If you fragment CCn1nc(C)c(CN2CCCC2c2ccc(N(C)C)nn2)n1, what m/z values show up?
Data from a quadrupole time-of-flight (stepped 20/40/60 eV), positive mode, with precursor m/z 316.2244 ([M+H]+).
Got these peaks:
Dominant (>30%): [124.088 [C6H10N3+]; 316.225 [C16H26N7+]; 164.119 [C9H14N3+]]
Intermediate (5-30%): [193.146 [C10H17N4+]; 96.056 [C4H6N3+]; 176.119 [C10H14N3+]; 247.167]
Minor (<5%): [178.135 [C10H16N3+]; 150.103 [C8H12N3+]]
CCS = 176.7
